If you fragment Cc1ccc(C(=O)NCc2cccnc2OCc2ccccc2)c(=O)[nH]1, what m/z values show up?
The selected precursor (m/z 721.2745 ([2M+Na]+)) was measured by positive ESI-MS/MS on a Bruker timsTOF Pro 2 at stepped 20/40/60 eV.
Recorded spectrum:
MZ = 158.022,237.101,372.131
Relative intensity = 131,51,999
assignment = C7H5NNaO2+,-,C20H19N3NaO3+
